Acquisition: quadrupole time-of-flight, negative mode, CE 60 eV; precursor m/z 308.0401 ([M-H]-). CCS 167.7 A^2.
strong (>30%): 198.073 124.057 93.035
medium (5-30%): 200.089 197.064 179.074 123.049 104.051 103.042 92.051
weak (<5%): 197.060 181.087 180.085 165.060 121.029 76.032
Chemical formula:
C14H12FNO4S
What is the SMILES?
Cc1ccc(NS(=O)(=O)c2ccc(C(=O)O)cc2)cc1F
